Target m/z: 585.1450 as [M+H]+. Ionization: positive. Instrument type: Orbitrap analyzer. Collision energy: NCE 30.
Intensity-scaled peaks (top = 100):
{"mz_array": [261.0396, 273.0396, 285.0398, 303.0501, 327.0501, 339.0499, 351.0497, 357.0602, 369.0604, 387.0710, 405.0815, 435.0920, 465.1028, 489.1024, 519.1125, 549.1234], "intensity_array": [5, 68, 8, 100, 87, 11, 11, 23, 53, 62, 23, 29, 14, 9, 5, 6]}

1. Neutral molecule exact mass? 584.1377
2. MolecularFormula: C25H28O16
3. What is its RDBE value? 12
4. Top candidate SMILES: c1c(O)c(C2OC(CO)C(O)C(O)C2O)c(O)c2c(=O)c3cc(OC4OC(CO)C(O)C(O)C4O)c(O)cc3oc12
5. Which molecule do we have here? Neomangiferin
6. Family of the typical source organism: Gentianaceae
